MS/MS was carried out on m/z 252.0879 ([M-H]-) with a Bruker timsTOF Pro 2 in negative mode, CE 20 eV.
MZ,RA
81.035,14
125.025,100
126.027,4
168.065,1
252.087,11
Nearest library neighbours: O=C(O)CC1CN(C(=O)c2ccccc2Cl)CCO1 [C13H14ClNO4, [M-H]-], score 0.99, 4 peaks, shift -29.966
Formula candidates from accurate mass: C12H15NO5 (+0.6 ppm), C10H17F2NO2S (+1.5 ppm), C13H19NS2 (-2.8 ppm), C7H16ClN5O3 (+4.0 ppm), C13H11N5O (-4.7 ppm); 10 CHNOPSFCl formulas within 10 ppm
From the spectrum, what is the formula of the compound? C12H15NO5
Interpreted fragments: 125.025 C6H5O3-; 81.035 C5H5O-
Annotation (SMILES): Cc1occc1C(=O)N1CCOC(CC(=O)O)C1
